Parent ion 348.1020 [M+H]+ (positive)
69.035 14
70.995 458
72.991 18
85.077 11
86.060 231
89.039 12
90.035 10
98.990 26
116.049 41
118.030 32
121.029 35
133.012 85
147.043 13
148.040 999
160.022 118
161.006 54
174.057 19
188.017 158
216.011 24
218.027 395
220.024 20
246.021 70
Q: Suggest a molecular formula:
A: C16H17N3O4S
Q: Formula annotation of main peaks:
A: 246.021 C12H8NO3S+; 218.027 C11H8NO2S+; 188.017 C10H6NOS+; 160.022 C9H6NS+; 121.029 C7H5O2+; 86.060 C4H8NO+
Q: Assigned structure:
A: NC(=O)CCCNC(=O)Cc1csc(-c2ccc3c(c2)OCO3)n1
Q: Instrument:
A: Bruker timsTOF Pro 2
Q: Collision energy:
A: 60 eV
Q: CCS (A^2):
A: 182.4
